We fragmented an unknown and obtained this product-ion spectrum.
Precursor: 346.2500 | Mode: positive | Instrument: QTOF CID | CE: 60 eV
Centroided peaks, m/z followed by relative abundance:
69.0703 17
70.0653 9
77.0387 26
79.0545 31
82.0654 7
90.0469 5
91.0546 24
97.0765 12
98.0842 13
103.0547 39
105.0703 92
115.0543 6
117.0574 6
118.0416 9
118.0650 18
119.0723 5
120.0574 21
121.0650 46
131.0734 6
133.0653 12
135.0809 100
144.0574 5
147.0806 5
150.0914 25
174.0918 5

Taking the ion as [M+H]+, the neutral mass is 346.2500 - 1.0073 = 345.2427 Da.
We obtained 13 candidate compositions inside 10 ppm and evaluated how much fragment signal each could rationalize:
C20H31N3O2 +3.2 ppm, 100%
C15H32ClN7 +5.7 ppm, 59%
C13H28FN9O +7.6 ppm, 84%
C25H31N -8.5 ppm, 53%
Result: C20H31N3O2 explains the most MS/MS signal at +3.2 ppm, RDBE 7.
Fragment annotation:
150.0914 C9H12NO+, loss of C11H20N2O
135.0809 C9H11O+, loss of C11H21N3O
121.0650 C8H9O+, loss of C12H23N3O
105.0703 C8H9+, loss of C12H23N3O2
103.0547 C8H7+, loss of C12H25N3O2
79.0545 C6H7+, loss of C14H25N3O2
77.0387 C6H5+, loss of C14H27N3O2; phenyl
Bond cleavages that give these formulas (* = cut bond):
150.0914 *CC(N*)c1ccc(OC)cc1
135.0809 *CC(*)c1ccc(OC)cc1
121.0650 *C(*)c1ccc(OC)cc1
79.0545 *c1ccc(*)cc1
Everything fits N-[1-(4-methoxyphenyl)-2-(4-methylpiperazin-1-yl)ethyl]cyclopentanecarboxamide, C20H31N3O2, SMILES COc1ccc(C(CN2CCN(C)CC2)NC(=O)C2CCCC2)cc1.
Can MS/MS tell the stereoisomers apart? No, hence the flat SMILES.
